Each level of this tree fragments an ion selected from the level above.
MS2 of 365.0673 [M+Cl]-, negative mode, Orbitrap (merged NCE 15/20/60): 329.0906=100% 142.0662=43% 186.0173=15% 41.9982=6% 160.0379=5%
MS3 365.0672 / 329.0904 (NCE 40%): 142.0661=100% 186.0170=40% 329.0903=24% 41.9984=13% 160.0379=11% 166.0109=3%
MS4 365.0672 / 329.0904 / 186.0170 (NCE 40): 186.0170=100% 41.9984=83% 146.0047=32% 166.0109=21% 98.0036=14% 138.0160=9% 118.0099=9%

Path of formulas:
C18H13ClF3N2O-, minus ClH gives C18H12F3N2O-, minus C10H9N gives C8H3F3NO-
Give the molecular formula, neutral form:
C18H13F3N2O
In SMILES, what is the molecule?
Cc1nc2ccccc2cc1C(=O)Nc1ccc(C(F)(F)F)cc1
